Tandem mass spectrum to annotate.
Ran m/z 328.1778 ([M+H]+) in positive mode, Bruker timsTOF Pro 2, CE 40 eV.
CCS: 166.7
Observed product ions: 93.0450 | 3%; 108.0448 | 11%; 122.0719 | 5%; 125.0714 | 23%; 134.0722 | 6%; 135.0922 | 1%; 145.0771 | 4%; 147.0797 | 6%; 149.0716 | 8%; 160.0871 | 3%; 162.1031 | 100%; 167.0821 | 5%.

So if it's [M+H]+, the molecule itself is 328.1778 - 1.0073 = 327.1705 Da.
formula_candidates=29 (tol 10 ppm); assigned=C17H21N5O2; error=+3.1 ppm; rdbe=10
Major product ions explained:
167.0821 C8H11N2O2+, loss of C9H11N3
162.1031 C9H12N3+, loss of C8H10N2O2
149.0716 C8H9N2O+, loss of C9H13N3O
147.0797 C10H11O+, loss of C7H11N5O
145.0771 C9H9N2+, loss of C8H13N3O2
134.0722 C7H8N3+, loss of C10H14N2O2
125.0714 C6H9N2O+, loss of C11H13N3O
122.0719 C6H8N3+, loss of C11H14N2O2
108.0448 C6H6NO+, loss of C11H16N4O
Annotation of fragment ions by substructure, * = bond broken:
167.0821 *Oc1ccnc(CNC(C)=O)c1
162.1031 *C1CCN(c2cc(C)ncn2)C1
149.0716 *c1ccnc(CNC(C)=O)c1
125.0714 *NCc1cc(O*)ccn1
Structure: CC(=O)NCc1cc(OC2CCN(c3cc(C)ncn3)C2)ccn1 (C17H21N5O2).
